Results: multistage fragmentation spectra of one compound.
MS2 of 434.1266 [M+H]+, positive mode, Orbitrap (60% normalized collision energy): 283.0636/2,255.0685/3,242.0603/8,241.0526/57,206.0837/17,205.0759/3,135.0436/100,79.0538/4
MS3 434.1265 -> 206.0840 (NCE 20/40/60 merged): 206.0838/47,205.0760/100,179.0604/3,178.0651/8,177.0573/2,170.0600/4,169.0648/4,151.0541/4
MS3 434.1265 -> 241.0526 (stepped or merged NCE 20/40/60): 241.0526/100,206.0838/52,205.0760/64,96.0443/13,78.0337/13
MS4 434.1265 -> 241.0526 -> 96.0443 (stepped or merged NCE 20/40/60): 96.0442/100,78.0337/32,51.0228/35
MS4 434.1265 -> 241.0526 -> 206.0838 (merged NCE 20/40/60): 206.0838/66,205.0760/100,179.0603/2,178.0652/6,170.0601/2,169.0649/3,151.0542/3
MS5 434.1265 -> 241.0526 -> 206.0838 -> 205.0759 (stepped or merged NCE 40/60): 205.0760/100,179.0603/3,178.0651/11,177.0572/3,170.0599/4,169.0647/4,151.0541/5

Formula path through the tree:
C24H21ClN3O3+ -(C10H11ClNO3)-> C14H10N2+
C24H21ClN3O3+ -(C10H11NO3)-> C14H10ClN2+ -(Cl)-> C14H10N2+ -(H)-> C14H9N2+
1. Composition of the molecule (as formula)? C24H20ClN3O3
2. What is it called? N-[(2H-1,3-BENZODIOXOL-5-YL)METHYL]-3-[2-(4-CHLOROPHENYL)IMIDAZO[1,2-A]PYRIDIN-3-YL]PROPANAMIDE
3. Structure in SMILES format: c1(CNC(=O)CCc2c(-c3ccc(Cl)cc3)nc3ccccn23)ccc2c(c1)OCO2
